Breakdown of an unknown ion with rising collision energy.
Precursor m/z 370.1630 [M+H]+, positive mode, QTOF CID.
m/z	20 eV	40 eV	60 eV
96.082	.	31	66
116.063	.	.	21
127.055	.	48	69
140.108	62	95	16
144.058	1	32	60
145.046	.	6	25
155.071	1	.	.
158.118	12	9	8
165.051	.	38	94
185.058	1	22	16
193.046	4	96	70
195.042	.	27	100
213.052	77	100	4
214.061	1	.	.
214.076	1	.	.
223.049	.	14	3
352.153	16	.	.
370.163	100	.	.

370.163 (C19H23F3NO3+) is most intense at low collision energy but is overtaken by 195.042 (C11H6F3+) at high collision energy.
FRAGMENTS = 352.153 C19H21F3NO2+; 213.052 C11H8F3O+; 195.042 C11H6F3+; 193.046 C11H7F2O+; 185.058 C10H8F3+; 165.051 C10H7F2+; 158.118 C8H16NO2+; 140.108 C8H14NO+
FORMULA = C19H22F3NO3
SMILES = O=C(O)CCC1CCCN(C(=O)C2CC2c2ccc(C(F)(F)F)cc2)C1
NAME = 3-(1-{2-[4-(trifluoromethyl)phenyl]cyclopropanecarbonyl}piperidin-3-yl)propanoic acid
